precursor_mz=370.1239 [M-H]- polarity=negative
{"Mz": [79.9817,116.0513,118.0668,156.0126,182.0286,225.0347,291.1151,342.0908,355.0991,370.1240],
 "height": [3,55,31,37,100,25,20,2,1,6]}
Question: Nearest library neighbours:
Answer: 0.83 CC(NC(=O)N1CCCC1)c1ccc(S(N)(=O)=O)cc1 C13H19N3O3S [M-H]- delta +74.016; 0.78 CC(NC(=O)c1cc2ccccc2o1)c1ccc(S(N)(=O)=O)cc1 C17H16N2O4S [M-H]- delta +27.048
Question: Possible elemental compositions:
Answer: C19H21N3O3S (+2.2 ppm), C11H17N9O6 (+2.7 ppm), C16H20ClF2N5O (-3.4 ppm), C12H24ClFN5O3P (+6.0 ppm), C16H22F5NOS (-8.2 ppm); 96 CHNOPSFCl formulas within 10 ppm
Question: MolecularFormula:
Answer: C19H21N3O3S
Question: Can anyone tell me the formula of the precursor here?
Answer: C19H20N3O3S-
Question: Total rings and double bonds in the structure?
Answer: 11
Question: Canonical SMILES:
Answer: CCn1c(C(=O)NC(C)c2ccc(S(N)(=O)=O)cc2)cc2ccccc21
Question: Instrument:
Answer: Bruker timsTOF Pro 2
Question: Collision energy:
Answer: 40 eV
Question: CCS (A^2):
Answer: 204.4
